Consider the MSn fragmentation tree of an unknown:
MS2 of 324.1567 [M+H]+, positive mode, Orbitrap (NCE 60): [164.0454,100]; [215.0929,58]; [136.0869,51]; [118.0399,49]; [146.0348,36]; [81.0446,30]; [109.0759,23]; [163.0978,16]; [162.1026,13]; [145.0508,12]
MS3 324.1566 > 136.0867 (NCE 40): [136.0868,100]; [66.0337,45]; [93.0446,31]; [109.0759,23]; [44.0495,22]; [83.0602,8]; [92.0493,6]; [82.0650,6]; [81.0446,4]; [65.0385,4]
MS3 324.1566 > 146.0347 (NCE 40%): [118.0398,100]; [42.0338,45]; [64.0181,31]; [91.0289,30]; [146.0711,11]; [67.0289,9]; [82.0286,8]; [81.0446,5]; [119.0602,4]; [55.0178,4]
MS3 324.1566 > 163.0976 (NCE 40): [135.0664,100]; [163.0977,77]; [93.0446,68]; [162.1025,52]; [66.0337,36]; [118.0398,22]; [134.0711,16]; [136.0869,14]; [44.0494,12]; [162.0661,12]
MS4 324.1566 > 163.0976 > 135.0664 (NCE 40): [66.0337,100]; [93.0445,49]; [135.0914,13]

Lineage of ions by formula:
C16H18N7O+ -(C9H8N4O)-> C7H10N3+
C16H18N7O+ -(C9H14N4)-> C7H4N3O+
C16H18N7O+ -(C8H7N3O)-> C8H11N4+ -(C2H4)-> C6H7N4+
FORMULA	C16H17N7O
SMILES	Cc1cncnc1N1CCN(C(=O)c2ccc3nccn3n2)CC1
